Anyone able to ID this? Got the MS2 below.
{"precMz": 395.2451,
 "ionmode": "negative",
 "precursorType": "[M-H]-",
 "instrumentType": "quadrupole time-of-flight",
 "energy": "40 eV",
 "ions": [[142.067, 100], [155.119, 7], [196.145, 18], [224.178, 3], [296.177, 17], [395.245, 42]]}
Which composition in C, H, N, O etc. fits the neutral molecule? C23H32N4O2
Q: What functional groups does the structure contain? amide; tertiary amine; benzene ring
Can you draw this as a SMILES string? CC(C)(C)NC(=O)CN1CCCN(CC(=O)Nc2cccc3ccccc23)CC1
